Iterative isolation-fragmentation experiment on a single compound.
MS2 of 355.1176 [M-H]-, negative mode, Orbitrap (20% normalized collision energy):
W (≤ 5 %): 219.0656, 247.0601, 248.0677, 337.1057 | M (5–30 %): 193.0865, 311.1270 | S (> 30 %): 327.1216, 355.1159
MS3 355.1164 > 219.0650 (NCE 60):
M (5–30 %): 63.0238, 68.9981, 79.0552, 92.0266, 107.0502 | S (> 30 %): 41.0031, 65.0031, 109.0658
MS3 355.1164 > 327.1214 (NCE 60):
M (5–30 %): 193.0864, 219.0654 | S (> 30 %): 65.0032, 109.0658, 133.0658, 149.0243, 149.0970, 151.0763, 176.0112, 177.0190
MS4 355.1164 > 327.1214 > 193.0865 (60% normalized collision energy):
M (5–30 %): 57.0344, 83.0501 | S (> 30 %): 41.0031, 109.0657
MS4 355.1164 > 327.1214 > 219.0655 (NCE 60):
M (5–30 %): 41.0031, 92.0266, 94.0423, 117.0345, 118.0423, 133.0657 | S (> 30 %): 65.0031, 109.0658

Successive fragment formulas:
C20H19O6- -(C8H8O2)-> C12H11O4-
C20H19O6- -(CO)-> C19H19O5- -(C8H6O2)-> C11H13O3-
C20H19O6- -(CO)-> C19H19O5- -(C7H8O)-> C12H11O4-
1. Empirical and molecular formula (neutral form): C20H20O6
2. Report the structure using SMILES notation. CC(C)=CCc1c(O)cc(O)c2c1OC(c1ccc(O)cc1)C(O)C2=O
3. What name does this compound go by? (2S,3S)-3,5,7-Trihydroxy-2-(4-hydroxyphenyl)-8-(3-methylbut-2-enyl)-2,3-dihydrochromen-4-one
